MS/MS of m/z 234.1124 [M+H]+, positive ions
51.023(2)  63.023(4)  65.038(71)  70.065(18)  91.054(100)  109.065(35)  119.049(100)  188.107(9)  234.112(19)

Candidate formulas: C13H15NO3 (-0.3 ppm), C11H17F2NS (+0.6 ppm), C6H15N7OS (-3.2 ppm), C8H16ClN5O (+3.4 ppm); 5 CHNOPSFCl formulas within 5 ppm
Q: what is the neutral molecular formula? C13H15NO3
Suggested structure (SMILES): Cc1cccc(C(=O)N2CCCC2C(=O)O)c1
Instrument: Orbitrap ID-X, MSn scans merged into one pseudo-MS2
Which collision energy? merged NCE 15/20/40/60
